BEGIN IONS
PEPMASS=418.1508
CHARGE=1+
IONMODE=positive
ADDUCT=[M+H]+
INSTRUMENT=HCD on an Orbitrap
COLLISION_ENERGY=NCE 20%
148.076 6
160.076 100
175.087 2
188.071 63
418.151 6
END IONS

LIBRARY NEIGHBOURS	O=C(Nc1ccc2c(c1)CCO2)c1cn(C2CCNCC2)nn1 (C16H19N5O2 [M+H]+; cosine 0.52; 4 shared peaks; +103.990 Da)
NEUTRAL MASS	417.1437
CANDIDATE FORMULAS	C22H19N5O4 (-0.4 ppm), C12H25F5N3O5P (-4.0 ppm), C21H24ClN3O4 (-4.8 ppm); 79 CHNOPSFCl formulas within 5 ppm
FORMULA	C22H19N5O4
PRECURSOR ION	C22H20N5O4+
SMILES	CC1(c2cccc(-c3noc(CN4CCc5ccccc5C4=O)n3)c2)NC(=O)NC1=O
